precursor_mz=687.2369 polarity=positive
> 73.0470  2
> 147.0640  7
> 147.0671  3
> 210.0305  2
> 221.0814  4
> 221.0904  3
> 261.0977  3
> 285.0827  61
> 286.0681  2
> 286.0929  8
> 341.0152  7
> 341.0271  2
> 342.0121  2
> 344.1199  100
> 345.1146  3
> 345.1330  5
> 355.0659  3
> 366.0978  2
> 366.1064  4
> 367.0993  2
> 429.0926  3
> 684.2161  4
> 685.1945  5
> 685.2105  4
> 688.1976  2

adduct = [2M+H]+
neutral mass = 343.1132
formula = C18H15F2N3O2
smiles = CNC(=O)Cn1ccc2ccc(NC(=O)c3cccc(F)c3F)cc21
instrument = Bruker timsTOF Pro 2
collision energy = 20/40/60 eV combined
ccs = 239.0
